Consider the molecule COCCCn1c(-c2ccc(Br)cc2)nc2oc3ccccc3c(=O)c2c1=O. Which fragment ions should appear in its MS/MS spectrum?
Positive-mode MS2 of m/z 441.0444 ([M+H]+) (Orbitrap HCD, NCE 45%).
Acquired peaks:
# > 30 %
45.033	73.064	368.987
# 5–30 %
188.034	206.045	302.069	383.003	409.018
